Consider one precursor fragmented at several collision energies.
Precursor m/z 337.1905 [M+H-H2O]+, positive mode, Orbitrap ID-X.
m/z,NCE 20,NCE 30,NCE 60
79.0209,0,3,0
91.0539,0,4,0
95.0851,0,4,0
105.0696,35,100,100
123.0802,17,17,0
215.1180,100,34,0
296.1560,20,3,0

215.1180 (C13H15N2O+) rules the low-energy spectrum, and 105.0696 (C8H9+) rules the high-energy one.
1. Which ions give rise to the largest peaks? 215.1180 C13H15N2O+; 123.0802 C8H11O+; 105.0696 C8H9+
2. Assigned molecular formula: C21H26N2O3
3. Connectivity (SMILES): Cc1ccc(Cn2cccc(NC(=O)CC3(O)CCCCC3)c2=O)cc1
